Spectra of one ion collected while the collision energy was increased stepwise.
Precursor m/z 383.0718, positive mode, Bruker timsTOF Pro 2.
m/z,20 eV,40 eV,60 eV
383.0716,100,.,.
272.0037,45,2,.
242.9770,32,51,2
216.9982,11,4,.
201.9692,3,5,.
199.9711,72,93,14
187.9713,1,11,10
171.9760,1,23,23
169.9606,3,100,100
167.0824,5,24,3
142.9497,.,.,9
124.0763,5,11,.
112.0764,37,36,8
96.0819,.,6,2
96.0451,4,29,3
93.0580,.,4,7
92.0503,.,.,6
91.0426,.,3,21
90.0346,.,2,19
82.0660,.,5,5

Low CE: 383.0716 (C15H20BrN4O3+) most intense. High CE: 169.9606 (C6H5BrN+) most intense.
1. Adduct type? [M+H]+
2. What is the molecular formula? C15H19BrN4O3
3. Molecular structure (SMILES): CCc1noc(C)c1CNC(=O)NCc1cc(Br)cnc1OC
